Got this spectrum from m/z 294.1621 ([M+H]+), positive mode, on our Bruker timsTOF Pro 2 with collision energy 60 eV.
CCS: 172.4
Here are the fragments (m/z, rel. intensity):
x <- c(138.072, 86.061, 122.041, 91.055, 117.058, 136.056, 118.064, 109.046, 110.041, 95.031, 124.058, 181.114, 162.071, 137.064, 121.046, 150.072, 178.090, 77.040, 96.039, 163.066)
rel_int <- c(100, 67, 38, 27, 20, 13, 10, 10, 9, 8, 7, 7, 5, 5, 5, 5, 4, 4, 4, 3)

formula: C15H20FN3O2
smiles: O=C(C1CNCCO1)N1CCN(c2ccccc2F)CC1
name: 2-[4-(2-fluorophenyl)piperazine-1-carbonyl]morpholine
